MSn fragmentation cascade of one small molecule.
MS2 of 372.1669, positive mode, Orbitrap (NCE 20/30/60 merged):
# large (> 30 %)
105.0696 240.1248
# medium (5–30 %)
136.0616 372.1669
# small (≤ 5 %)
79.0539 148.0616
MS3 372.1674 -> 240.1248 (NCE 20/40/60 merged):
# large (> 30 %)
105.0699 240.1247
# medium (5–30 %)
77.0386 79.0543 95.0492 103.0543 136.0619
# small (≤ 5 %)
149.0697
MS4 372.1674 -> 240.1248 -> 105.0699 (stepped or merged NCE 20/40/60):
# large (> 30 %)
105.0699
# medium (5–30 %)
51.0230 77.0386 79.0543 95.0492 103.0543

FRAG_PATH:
C18H22N5O4+ -(C5H8O4)-> C13H14N5+ -(C5H5N5)-> C8H9+
Q: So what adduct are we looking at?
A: [M+H]+
Q: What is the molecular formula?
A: C18H21N5O4
Q: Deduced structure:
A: c1ccccc1CCNc1ncnc2c1ncn2C1OC(CO)C(O)C1O
